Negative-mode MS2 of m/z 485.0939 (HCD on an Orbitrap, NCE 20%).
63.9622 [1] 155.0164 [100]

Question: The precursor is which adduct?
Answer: [M-H]-
Question: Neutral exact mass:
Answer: 486.1016
Question: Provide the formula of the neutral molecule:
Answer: C24H23ClN2O5S
Question: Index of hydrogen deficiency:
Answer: 14
Question: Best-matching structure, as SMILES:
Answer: Cc1ccc(S(=O)(=O)N(CC(=O)Nc2ccc3c(c2)OCCO3)Cc2ccc(Cl)cc2)cc1
